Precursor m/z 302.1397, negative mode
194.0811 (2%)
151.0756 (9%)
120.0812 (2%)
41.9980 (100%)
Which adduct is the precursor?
[M-H]-
Which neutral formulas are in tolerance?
C17H21NO4 (-0.3 ppm), C12H21F4NO3 (+4.0 ppm), C10H18F5N5 (-4.2 ppm); 14 CHNOPSFCl formulas within 5 ppm
What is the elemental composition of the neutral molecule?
C17H21NO4
Is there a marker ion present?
41.9980 = cyanate
Best-matching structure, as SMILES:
OC(=O)C(NC(=O)OCc1ccccc1)C(C1CC1)C1CC1
MS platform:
Orbitrap ID-X
Which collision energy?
NCE 60
